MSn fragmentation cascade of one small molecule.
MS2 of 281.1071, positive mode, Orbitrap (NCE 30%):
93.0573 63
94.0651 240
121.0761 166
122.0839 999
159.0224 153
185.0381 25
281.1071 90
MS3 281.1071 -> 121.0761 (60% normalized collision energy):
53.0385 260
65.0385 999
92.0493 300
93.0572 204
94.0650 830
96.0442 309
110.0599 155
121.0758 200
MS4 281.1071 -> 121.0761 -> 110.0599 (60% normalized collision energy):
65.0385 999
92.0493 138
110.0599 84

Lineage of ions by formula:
C12H17N4O2S+ -(C5H8N2O2S)-> C7H9N2+
Adduct	[M+H]+
Formula	C12H16N4O2S
Smiles	c1c(S(=O)(=O)N(C)c2cccc(C)n2)cnn1CC
Name	1-ethyl-N-methyl-N-(6-methylpyridin-2-yl)-1H-pyrazole-4-sulfonamide
